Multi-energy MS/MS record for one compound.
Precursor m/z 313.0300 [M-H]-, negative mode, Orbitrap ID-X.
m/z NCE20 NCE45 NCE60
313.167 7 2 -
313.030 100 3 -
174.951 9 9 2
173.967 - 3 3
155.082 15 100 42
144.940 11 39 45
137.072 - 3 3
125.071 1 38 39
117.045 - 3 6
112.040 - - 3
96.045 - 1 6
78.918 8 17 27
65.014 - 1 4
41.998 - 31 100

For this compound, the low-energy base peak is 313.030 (C11H14BrN4O2-) and the high-energy base peak is 41.998 (CNO-).
Annotate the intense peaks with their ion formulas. 155.082 C7H11N2O2-; 144.940 C3H2BrN2-; 125.071 C6H9N2O-; 78.918 Br-; 41.998 CNO-. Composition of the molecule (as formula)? C11H15BrN4O2. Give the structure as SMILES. O=C(NCc1[nH]ncc1Br)C12CNCC1COC2.
